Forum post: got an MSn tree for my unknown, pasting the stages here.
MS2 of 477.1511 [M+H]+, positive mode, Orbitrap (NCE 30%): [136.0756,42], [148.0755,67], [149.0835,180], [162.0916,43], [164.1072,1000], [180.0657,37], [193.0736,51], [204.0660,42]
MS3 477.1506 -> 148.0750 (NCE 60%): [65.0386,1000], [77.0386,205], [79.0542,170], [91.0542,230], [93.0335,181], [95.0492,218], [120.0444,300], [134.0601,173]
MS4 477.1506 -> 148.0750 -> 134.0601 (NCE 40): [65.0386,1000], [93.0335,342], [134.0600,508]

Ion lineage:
C22H25N2O10+ -(C13H15NO9)-> C9H10NO+ -(CH2)-> C8H8NO+
- Molecular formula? C22H24N2O10
- Structure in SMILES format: c1cccc(OCCOc2ccccc2N(CC(=O)O)CC(=O)O)c1N(CC(=O)O)CC(=O)O
- Compound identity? BAPTA
